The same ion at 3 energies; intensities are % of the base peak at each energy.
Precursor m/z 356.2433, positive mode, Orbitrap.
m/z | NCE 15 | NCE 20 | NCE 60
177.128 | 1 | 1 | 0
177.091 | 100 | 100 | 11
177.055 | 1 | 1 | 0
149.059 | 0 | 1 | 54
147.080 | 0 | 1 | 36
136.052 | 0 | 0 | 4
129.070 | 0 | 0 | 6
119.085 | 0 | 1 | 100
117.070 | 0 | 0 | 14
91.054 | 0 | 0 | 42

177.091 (C11H13O2+) is most intense at low collision energy but is overtaken by 119.085 (C9H11+) at high collision energy.
Question: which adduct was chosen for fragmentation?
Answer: [M+NH4]+
Question: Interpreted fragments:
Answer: 177.091 C11H13O2+, 149.059 C9H9O2+, 147.080 C10H11O+, 119.085 C9H11+, 117.070 C9H9+, 91.054 C7H7+
Question: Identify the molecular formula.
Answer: C19H30O5
Question: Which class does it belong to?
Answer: Organoheterocyclic compounds > Benzodioxoles
Question: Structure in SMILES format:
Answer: C(COCCOCc1cc2c(cc1CCC)OCO2)OCCCC
Question: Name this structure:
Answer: Piperonyl butoxide
